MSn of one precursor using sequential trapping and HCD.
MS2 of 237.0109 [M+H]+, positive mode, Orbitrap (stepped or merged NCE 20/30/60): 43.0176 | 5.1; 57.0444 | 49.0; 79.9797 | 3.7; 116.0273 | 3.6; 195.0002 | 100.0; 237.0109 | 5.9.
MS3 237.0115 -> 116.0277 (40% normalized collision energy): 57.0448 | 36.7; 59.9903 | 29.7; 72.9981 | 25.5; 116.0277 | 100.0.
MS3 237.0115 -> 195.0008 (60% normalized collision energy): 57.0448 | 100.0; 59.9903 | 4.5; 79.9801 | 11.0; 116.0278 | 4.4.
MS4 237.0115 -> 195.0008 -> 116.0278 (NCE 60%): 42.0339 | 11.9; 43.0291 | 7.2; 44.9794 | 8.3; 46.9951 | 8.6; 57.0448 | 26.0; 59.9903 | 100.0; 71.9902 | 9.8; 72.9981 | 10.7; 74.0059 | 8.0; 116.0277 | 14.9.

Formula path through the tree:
C5H9N4O3S2+ -(C2H3NO3S)-> C3H6N3S+
C5H9N4O3S2+ -(C2H2O)-> C3H7N4O2S2+ -(HNO2S)-> C3H6N3S+
Question: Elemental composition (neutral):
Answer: C5H8N4O3S2
Question: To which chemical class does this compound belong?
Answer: Azoles / Thiadiazoles
Question: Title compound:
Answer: methazolamide
Question: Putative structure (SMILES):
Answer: CC(=O)N=c1sc(S(N)(=O)=O)nn1C
